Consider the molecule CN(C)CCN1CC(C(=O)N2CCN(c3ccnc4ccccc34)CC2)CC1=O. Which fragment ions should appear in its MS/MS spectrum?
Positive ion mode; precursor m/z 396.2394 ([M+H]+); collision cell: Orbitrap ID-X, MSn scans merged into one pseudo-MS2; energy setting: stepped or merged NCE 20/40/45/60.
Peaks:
{"mz": 41.0386, "i": 24} C3H5+; {"mz": 42.0338, "i": 154} C2H4N+; {"mz": 55.0178, "i": 37} C3H3O+; {"mz": 55.0542, "i": 24} C4H7+; {"mz": 56.0494, "i": 40} C3H6N+; {"mz": 67.0416, "i": 35} C4H5N+; {"mz": 70.0650, "i": 57} C4H8N+; {"mz": 72.0807, "i": 63} C4H10N+; {"mz": 82.0650, "i": 215} C5H8N+; {"mz": 110.0599, "i": 999} C6H8NO+; {"mz": 124.0756, "i": 80} C7H10NO+; {"mz": 143.0729, "i": 24}; {"mz": 157.0759, "i": 26} C10H9N2+; {"mz": 171.0917, "i": 60} C11H11N2+; {"mz": 183.0917, "i": 26} C12H11N2+; {"mz": 207.1129, "i": 100} C11H15N2O2+; {"mz": 214.1339, "i": 151} C13H16N3+; {"mz": 226.1339, "i": 83} C14H16N3+; {"mz": 351.1813, "i": 396} C20H23N4O2+; {"mz": 396.2396, "i": 625} C22H30N5O2+
